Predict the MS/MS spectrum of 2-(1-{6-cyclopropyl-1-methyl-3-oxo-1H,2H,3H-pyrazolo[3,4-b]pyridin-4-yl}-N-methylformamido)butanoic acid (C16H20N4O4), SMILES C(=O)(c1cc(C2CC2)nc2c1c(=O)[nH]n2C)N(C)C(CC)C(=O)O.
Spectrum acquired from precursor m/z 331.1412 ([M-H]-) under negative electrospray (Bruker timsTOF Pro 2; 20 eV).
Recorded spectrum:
major:
287.152 [C15H19N4O2-]
moderate:
217.086 259.157 [C14H19N4O-] 272.128 331.141 [C16H19N4O4-]
minor:
188.083 [C10H10N3O-]
Ion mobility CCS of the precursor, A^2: 251.3
